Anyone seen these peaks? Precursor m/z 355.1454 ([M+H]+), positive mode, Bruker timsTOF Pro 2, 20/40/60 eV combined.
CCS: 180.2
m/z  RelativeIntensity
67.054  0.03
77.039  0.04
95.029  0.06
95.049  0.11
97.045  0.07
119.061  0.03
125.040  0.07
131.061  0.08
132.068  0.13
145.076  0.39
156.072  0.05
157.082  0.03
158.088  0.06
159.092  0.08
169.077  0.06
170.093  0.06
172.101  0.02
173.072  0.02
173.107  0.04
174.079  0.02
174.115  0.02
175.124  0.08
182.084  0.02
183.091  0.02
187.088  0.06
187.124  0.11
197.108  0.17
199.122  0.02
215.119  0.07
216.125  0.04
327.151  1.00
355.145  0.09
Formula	C20H19FN2O3
Fragments	327.151 C19H20FN2O2+; 197.108 C13H13N2+; 159.092 C10H11N2+; 145.076 C9H9N2+; 132.068 C8H8N2+; 131.061 C8H7N2+; 125.040 C7H6FO+; 95.049 C6H7O+
Neutral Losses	CO (carbon monoxide) to 327.151
Smiles	O=C(COc1ccccc1F)N1c2ccccc2NC(=O)C12CCCC2
